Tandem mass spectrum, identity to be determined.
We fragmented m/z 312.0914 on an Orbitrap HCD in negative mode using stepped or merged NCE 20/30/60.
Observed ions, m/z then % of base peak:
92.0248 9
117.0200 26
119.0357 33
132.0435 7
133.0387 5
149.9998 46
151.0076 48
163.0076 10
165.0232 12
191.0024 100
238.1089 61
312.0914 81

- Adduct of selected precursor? [M-H]-
- Give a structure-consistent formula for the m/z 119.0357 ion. C5H3N4-
- What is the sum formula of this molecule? C15H15N5OS
- RDB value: 11
- Predicted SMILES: Cc1cccc(C)c1NC(=O)CSc1ncnc2nc[nH]c12
